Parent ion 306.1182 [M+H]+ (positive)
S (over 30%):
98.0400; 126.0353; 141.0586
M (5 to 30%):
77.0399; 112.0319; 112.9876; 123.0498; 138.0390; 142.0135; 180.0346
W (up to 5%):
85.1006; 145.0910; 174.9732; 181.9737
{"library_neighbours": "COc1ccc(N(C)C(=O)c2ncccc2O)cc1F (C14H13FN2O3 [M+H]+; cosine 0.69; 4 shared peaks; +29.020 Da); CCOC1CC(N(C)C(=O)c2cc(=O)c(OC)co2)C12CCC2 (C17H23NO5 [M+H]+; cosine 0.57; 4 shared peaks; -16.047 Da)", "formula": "C13H20FNO4S", "smiles": "COc1cc(F)ccc1NS(=O)(=O)CC(OC)C(C)C", "instrument": "Bruker timsTOF Pro 2", "collision_energy": "60 eV", "ccs": "163.8"}
